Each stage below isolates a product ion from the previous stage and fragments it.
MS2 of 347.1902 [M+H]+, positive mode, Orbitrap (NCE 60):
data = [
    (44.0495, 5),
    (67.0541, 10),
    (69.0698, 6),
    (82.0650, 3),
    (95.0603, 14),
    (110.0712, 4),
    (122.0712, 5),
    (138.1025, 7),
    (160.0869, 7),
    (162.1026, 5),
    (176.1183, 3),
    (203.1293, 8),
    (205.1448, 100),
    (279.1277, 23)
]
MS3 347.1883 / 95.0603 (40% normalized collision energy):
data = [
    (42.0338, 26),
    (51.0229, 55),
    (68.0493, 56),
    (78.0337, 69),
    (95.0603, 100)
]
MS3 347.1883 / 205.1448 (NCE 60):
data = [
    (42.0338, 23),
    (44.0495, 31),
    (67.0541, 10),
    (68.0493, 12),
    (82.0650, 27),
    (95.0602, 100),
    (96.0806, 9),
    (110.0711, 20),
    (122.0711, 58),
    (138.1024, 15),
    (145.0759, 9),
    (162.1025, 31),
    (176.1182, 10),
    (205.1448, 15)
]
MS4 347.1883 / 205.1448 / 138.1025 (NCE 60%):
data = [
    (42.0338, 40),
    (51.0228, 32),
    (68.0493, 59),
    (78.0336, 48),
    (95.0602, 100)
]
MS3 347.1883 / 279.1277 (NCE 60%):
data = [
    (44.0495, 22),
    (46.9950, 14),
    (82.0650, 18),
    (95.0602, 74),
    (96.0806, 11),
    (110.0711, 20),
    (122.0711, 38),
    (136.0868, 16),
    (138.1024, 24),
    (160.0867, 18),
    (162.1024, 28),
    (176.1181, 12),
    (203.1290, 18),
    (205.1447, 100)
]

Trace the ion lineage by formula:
C18H27N4OS+, minus C13H20N2OS gives C5H7N2+
C18H27N4OS+, minus C7H10OS gives C11H17N4+, minus C4H5N gives C7H12N3+
C18H27N4OS+, minus C5H8 gives C13H19N4OS+
Provide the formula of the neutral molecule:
C18H26N4OS
Candidate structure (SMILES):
Cc1ccc(N2CC3CN(C(=O)CSC4CCCC4)CC3C2)nn1
